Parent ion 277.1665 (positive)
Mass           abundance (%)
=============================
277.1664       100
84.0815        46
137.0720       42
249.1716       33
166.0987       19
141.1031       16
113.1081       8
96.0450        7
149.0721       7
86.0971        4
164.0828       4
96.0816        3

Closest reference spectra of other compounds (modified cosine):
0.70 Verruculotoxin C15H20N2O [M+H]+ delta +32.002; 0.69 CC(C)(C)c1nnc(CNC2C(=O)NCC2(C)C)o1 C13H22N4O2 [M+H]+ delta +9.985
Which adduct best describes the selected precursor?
[M+H]+
Possible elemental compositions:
C14H20N4O2 (+2.2 ppm), C12H25N2O3P (-3.8 ppm), C13H25ClN2O2 (-4.5 ppm), C9H20F4N4O (+6.9 ppm), C13H24O6 (+7.0 ppm); 8 CHNOPSFCl formulas within 10 ppm
Provide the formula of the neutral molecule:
C14H20N4O2
What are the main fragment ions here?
249.1716 C13H21N4O+; 166.0987 C8H12N3O+; 149.0721 C8H9N2O+; 141.1031 C7H13N2O+; 137.0720 C7H9N2O+; 113.1081 C6H13N2+; 96.0450 C5H6NO+; 84.0815 C5H10N+
Putative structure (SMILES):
COc1ncnc2c1CN(C1CCCCNC1=O)CC2
Instrument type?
Bruker timsTOF Pro 2
Energy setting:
20/40/60 eV combined
Collision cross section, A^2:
164.2
